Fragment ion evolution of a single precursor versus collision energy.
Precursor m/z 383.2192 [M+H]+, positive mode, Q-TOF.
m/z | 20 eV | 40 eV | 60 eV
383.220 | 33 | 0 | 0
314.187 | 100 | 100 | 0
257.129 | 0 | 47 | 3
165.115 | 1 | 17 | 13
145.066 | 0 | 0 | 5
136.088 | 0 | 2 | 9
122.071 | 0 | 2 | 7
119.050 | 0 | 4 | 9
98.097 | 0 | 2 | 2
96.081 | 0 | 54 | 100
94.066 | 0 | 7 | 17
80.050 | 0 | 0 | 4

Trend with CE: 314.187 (C18H24N3O2+) dominant early, 96.081 (C6H10N+) dominant late.
Main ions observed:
314.187 C18H24N3O2+, 257.129 C15H17N2O2+, 165.115 C8H13N4+, 96.081 C6H10N+, 94.066 C6H8N+
Predicted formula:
C20H26N6O2
Annotated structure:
O=C(CN1CCCCC1c1nc[nH]n1)NCc1cccc(C(=O)NC2CC2)c1
